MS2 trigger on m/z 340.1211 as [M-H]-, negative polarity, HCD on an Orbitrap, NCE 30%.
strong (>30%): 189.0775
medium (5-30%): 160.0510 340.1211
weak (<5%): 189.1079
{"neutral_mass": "341.1288", "formula": "C17H16FN5O2", "smiles": "O=C(NCc1ccc(F)cc1)N1CCc2nc3cc[nH]n3c(=O)c2C1"}
